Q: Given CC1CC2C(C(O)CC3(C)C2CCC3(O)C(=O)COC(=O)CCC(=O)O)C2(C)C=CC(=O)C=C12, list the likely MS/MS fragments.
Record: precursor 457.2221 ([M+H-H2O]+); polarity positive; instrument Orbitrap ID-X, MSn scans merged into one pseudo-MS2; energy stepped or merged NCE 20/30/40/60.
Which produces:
253.1586 82 C18H21O+
211.1116 20 C15H15O+
185.0957 21 C13H13O+
165.0698 70 C13H9+
161.0959 100 C11H13O+
135.0802 73 C9H11O+
121.0645 23 C8H9O+
115.0541 35 C9H7+
107.0854 21 C8H11+
105.0697 27 C8H9+
101.0229 32 C4H5O3+
91.0541 51 C7H7+
